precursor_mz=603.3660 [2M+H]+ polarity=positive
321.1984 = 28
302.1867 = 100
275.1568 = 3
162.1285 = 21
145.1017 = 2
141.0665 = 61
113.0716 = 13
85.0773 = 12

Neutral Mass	301.1790
Formula	C17H23N3O2
Fragments	302.1867 C17H24N3O2+; 162.1285 C11H16N+; 141.0665 C6H9N2O2+; 113.0716 C5H9N2O+; 85.0773 C4H9N2+
Groups	amide; lactam; secondary amine; benzene ring; piperazine; pyrrolidine
Smiles	Cc1ccccc1C1CCCN1C(=O)CN1CCNCC1=O
Instrument	Bruker timsTOF Pro 2
Collision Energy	20/40/60 eV combined
Ccs	236.8
